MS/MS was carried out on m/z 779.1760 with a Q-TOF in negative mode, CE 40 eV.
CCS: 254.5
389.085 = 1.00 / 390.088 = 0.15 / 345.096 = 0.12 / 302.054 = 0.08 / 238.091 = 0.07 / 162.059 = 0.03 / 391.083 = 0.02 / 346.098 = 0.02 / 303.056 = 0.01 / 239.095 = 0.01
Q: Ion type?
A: [2M-H]-
Q: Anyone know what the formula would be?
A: C15H22N2O6S2
Q: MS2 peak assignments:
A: 302.054 C12H16NO4S2-; 238.091 C12H16NO2S-
Q: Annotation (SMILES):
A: Cc1cc(S(=O)(=O)N2CCCC(S(=O)(=O)N(C)C)C2)ccc1C(=O)O
